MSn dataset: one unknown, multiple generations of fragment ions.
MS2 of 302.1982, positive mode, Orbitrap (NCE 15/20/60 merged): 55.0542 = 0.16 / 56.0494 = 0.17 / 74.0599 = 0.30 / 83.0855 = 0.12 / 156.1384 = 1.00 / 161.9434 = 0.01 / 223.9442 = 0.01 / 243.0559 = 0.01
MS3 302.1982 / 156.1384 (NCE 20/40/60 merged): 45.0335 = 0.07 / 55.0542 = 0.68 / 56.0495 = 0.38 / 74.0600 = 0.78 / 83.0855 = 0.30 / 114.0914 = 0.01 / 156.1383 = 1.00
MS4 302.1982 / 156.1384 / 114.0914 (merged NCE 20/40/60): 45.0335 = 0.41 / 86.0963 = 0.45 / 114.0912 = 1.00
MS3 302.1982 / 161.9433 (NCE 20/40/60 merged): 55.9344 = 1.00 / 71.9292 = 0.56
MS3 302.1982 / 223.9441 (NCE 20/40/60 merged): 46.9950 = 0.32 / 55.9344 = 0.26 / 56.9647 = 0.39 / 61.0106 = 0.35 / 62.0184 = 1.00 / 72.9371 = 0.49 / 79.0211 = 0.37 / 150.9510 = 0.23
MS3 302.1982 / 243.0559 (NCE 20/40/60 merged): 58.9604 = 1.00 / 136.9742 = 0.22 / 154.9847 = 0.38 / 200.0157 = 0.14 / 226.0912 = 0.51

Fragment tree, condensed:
C16H24N5O+, minus C7H6N4 gives C9H18NO+, minus C3H6 gives C6H12NO+
Q: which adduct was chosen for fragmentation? [M+H]+
From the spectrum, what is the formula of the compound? C16H23N5O
Structure, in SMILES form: OCCN(Cc1nnnn1-c1ccccc1)C1CCCCC1
